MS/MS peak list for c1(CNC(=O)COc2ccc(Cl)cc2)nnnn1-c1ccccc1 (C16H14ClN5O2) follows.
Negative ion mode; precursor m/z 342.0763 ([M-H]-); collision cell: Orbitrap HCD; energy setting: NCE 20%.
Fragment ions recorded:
peak_mz: 42.0093,117.0452,126.9950,150.0553,171.0557,260.0473,299.0583,342.0753
I: 17,39,100,6,6,4,18,8
ann: -,-,C6H4ClO-,-,-,-,-,C16H13ClN5O2-
